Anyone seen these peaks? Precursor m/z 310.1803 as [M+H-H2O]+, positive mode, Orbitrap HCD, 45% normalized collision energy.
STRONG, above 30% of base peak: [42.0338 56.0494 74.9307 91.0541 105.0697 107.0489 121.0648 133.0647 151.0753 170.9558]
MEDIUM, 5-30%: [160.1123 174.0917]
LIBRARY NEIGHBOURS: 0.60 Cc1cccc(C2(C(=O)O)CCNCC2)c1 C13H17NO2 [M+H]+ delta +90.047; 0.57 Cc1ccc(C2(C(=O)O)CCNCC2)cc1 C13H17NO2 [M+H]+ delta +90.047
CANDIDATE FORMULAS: C20H25NO3 (+0.4 ppm), C18H27F2NS (+1.1 ppm), C13H31ClN3O2P (-2.0 ppm), C15H28F3NOS (-2.4 ppm); 14 CHNOPSFCl formulas within 5 ppm
FORMULA: C20H25NO3
FRAGMENTS: 151.0753 C9H11O2+, 133.0647 C9H9O+, 105.0697 C8H9+, 56.0494 C3H6N+, 42.0338 C2H4N+
RDBE: 9
CLASS: Piperidines / Phenylpiperidines
GROUPS: phenol, alcohol, tertiary amine, benzene ring, piperidine
NAME: Traxoprodil
SMILES: CC(C(O)c1ccc(O)cc1)N1CCC(O)(c2ccccc2)CC1
